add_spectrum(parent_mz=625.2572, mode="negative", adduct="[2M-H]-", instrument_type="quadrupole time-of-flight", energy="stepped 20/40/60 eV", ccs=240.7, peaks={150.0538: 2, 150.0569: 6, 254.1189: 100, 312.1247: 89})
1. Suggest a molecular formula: C18H19NO4
2. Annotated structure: c1cccc(CCN(C)C(=O)c2cccc(OCC(=O)O)c2)c1
